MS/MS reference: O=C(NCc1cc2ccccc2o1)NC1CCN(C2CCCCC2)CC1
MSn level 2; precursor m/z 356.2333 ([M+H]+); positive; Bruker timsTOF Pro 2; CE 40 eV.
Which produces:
STRONG (above 30% of base peak) at m/z 84.0820 [C5H10N+] 131.0501 [C9H7O+] 166.1598 [C11H20N+] 209.1654 [C12H21N2O+].
MEDIUM (5-30%) at m/z 83.0869 [C6H11+] 101.1086 [C5H13N2+] 127.0879 [C6H11N2O+] 183.1863 [C11H23N2+] 356.2331 [C21H30N3O2+].
WEAK (below 5%) at m/z 257.1298 [C15H17N2O2+].
Ion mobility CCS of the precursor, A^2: 188.9
